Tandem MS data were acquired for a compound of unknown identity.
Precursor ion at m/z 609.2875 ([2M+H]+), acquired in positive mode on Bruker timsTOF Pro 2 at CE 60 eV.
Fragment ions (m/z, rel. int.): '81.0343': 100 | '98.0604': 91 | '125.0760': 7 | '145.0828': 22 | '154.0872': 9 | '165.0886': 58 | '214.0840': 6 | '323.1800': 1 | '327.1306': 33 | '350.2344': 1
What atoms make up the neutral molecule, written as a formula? C14H19F3N2O2
Enter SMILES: O=C(NCc1ccco1)NC1CCCCC1CC(F)(F)F
